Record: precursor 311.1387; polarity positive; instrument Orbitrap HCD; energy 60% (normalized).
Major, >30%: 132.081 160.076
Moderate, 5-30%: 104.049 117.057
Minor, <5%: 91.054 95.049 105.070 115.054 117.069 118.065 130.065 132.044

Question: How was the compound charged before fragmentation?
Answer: [M+H]+
Question: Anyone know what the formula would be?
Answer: C18H18N2O3
Question: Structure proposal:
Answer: O=C(COc1ccccc1)NC1CC(=O)N(c2ccccc2)C1
